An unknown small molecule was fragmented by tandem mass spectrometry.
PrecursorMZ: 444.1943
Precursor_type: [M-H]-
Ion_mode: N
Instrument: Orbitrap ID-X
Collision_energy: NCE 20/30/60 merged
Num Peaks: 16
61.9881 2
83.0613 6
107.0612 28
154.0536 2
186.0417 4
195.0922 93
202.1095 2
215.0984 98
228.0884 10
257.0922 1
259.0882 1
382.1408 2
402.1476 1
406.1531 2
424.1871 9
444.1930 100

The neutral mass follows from [M-H]- as 444.1943 + 1.0073 = 445.2016 Da.
Of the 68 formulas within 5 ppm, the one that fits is C24H24FN7O (-2.4 ppm, RDBE 16).
Fragment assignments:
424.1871 C24H22N7O-, loss of hydrogen fluoride (FH)
228.0884 C11H10N5O-, loss of C13H13FN2
215.0984 C13H12FN2-, loss of C11H11N5O
195.0922 C13H11N2-, loss of C11H12FN5O
107.0612 C6H7N2-, loss of C18H16FN5O
Annotated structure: Selonsertib (C24H24FN7O), Cc1cc(F)c(C(=O)Nc2cccc(-c3nncn3C(C)C)n2)cc1-n1cnc(C2CC2)c1
Class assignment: Imidazoles
